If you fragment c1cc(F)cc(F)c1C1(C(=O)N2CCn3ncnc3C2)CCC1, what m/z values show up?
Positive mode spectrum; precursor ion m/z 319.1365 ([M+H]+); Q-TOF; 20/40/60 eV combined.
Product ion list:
#M/Z  RA  annotation
119.0299  8
123.0672  15
127.0361  16  C7H5F2+
133.0456  5
139.0362  35  C8H5F2+
141.0518  4  C8H7F2+
153.0516  12  C9H7F2+
167.0675  7  C10H9F2+
194.0784  8  C11H10F2N+
222.0734  6  C12H10F2NO+
291.1063  37  C14H13F2N4O+
319.1377  100  C16H17F2N4O+
Collision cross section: 169.3
